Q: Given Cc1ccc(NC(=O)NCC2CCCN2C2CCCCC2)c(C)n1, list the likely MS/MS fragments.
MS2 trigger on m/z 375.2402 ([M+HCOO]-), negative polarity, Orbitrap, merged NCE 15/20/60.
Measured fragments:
strong (>30%): 44.9977 121.0766 [C7H9N2-] 329.2346 [C19H29N4O-]
weak (<5%): 375.2410
